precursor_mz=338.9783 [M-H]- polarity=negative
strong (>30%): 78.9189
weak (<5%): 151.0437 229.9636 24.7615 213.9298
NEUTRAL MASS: 339.9859
FORMULA: C13H10BrFN2O3
DIAGNOSTIC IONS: 78.9189 = bromide
SMILES: O=C(Cc1ccon1)N1CCOc2cc(F)c(Br)cc21
INSTRUMENT: Bruker timsTOF Pro 2
COLLISION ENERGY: 60 eV
CCS: 165.0
